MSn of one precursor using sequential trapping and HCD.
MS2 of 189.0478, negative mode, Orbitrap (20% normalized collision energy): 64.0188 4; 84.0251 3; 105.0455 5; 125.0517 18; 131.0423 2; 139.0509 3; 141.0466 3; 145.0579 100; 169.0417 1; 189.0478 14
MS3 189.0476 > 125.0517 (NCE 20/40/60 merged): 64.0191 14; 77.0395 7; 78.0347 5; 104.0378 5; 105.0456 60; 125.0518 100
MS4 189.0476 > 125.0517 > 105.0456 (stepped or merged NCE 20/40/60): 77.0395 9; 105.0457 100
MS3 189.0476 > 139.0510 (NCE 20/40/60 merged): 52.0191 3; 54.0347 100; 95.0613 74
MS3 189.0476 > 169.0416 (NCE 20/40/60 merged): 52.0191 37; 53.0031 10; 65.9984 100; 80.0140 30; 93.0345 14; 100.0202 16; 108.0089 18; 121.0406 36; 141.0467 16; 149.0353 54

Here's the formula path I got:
C7H7F2N2O2- -(CHFO2)-> C6H6FN2- -(FH)-> C6H5N2-
C7H7F2N2O2- -(CF2)-> C6H7N2O2-
C7H7F2N2O2- -(FH)-> C7H6FN2O2-
How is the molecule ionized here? [M-H]-
What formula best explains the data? C7H8F2N2O2
Structure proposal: C(F)(F)c1c(C(=O)O)c(C)nn1C
